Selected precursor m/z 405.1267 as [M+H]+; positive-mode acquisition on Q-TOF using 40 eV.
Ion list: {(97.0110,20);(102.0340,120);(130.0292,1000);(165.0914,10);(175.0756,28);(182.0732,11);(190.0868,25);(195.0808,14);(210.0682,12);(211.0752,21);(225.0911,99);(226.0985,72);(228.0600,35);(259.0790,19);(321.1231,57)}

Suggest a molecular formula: C23H20N2O3S
In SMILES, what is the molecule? s1cccc1C1c2cc(OC)c(OC)cc2CCN1C(=O)c1cccc(C#N)c1
